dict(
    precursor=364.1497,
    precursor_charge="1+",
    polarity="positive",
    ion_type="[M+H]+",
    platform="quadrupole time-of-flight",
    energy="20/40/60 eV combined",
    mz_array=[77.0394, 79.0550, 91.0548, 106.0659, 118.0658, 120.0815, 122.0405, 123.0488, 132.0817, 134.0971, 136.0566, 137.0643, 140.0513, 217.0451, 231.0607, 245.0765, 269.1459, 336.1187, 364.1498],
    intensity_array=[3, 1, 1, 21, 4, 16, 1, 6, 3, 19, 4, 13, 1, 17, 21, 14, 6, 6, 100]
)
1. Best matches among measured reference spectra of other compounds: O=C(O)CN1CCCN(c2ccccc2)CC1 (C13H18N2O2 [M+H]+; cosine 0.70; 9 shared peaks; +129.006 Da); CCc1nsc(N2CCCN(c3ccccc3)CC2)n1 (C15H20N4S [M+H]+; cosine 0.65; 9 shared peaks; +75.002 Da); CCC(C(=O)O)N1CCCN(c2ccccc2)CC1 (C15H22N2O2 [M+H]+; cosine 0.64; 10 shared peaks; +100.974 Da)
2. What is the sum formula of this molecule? C18H22FN3O2S
3. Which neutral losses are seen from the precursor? C2H4 (ethylene) to 336.1187
4. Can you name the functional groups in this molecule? aniline nitrogen; sulfonamide; benzene ring; aryl fluoride
5. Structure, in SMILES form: CNS(=O)(=O)c1ccc(N2CCCN(c3ccccc3)CC2)c(F)c1
